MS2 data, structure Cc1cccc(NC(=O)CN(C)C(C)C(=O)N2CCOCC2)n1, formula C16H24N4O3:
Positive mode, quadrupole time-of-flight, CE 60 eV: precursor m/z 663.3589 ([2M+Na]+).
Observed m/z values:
131.0575 = 78 = C6H8N2Na+ | 157.0403 = 32 | 186.0640 = 35 = C8H9N3NaO+ | 200.0787 = 34 = C9H11N3NaO+ | 201.0916 = 196 | 343.1752 = 1000 = C16H24N4NaO3+
